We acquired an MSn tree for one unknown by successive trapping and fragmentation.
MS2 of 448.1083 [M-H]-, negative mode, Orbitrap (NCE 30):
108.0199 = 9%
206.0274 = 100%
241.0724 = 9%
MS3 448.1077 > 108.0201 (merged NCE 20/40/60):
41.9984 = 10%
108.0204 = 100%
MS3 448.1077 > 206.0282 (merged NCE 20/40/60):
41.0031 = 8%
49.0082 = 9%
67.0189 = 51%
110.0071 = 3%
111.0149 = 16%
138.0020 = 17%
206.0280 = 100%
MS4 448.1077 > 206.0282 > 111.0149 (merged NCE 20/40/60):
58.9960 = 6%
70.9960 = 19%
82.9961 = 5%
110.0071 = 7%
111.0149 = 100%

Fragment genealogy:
C22H18N5O4S- -(C18H16N2O3S)-> C4H2N3O-
C22H18N5O4S- -(C12H10N4O2)-> C10H8NO2S- -(C5H3O2)-> C5H5NS-
Empirical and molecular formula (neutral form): C22H19N5O4S
Enter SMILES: Cc1cc(NC(=O)c2ccco2)sc1C(=O)NC(C(=O)Nc1cn[nH]c1)c1ccccc1
